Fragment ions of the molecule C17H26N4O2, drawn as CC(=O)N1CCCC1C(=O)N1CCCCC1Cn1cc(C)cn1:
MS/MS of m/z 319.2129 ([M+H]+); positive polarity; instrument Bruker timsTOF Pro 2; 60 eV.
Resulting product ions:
70.0651 | 100 C4H8N+ / 81.0699 | 3 C6H9+ / 98.0964 | 31 C6H12N+ / 112.0758 | 3 C6H10NO+ / 126.0916 | 41 C7H12NO+
CCS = 171.2
